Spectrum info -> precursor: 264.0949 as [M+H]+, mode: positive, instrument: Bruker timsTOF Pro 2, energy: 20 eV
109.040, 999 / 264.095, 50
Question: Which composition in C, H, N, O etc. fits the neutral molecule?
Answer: C13H11F2N3O
Question: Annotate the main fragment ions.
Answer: 109.040 C5H5N2O+
Question: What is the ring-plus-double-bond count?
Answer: 9
Question: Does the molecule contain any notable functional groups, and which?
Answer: amide; benzene ring; pyrazole; aryl fluoride
Question: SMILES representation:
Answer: Cc1cc(C(=O)N2CCc3c(F)cc(F)cc32)[nH]n1
